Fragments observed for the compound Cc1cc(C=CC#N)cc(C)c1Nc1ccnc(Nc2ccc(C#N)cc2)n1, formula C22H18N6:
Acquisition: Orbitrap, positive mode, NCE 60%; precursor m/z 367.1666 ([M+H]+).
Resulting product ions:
BIG PEAKS: 129.0696,156.0805,180.0807,182.0837,192.0681,195.0915,197.1072,207.0916
